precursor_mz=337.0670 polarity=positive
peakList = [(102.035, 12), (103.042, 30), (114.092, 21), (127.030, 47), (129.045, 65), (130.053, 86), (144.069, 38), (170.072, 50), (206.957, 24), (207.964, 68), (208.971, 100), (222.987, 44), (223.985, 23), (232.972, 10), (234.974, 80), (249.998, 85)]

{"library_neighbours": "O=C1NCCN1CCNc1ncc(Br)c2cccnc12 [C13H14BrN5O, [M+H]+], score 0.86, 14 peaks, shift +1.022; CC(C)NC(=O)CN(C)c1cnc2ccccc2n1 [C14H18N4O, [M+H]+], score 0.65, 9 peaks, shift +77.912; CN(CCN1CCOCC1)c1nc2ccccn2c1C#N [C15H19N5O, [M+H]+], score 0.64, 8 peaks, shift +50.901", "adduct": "[M+H]+", "neutral_mass": "336.0586", "formula": "C14H17BrN4O", "precursor_ion": "C14H18BrN4O+", "smiles": "Brc1cnc(NCCN2CCOCC2)c2ncccc12", "instrument": "Bruker timsTOF Pro 2", "collision_energy": "60 eV", "ccs": "165.8"}
